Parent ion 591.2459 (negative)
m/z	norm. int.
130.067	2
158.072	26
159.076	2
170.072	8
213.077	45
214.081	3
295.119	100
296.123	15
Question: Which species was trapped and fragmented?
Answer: [2M-H]-
Question: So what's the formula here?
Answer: C16H16N4O2
Question: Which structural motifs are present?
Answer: amide, benzene ring, furan
Question: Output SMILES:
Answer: n1c(-c2ccccc2)n[nH]c1CCNC(=O)c1occc1C
Question: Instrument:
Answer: Bruker timsTOF Pro 2
Question: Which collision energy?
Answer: 60 eV
Question: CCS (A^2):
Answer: 238.5
